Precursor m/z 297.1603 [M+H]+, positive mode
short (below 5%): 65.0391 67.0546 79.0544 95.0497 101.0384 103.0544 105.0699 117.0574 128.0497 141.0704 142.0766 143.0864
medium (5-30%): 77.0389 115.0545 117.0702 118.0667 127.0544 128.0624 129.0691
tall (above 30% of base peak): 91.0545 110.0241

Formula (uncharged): C18H20N2O2. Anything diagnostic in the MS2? 91.0545 = benzyl/tropylium; 77.0389 = phenyl. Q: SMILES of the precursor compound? c1cccc(C2CN(C(=O)c3cc(C)on3)C3CCCC23)c1. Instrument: Bruker timsTOF Pro 2. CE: 60 eV. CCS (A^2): 169.8.
